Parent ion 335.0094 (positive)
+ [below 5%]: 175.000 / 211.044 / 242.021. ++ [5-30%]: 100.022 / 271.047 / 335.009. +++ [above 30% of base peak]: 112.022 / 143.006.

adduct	[M+H]+
candidate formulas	C12H12ClFN2O2S2 (+2.5 ppm), C11H17Cl2FO2S2 (-2.9 ppm), C8H2F4N8OS (+3.8 ppm), C9H10ClF3N2O4S (+5.8 ppm), C10H4Cl2N10 (+7.1 ppm); 114 CHNOPSFCl formulas within 10 ppm
formula	C12H12ClFN2O2S2
fragments	143.006 C7H5ClF+, 112.022 C5H6NS+
groups	sulfonamide; benzene ring; thiazole; aryl fluoride; aryl chloride
smiles	Cc1cnc(CNS(=O)(=O)Cc2cc(Cl)ccc2F)s1
instrument	Bruker timsTOF Pro 2
collision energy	20 eV
ccs	171.3
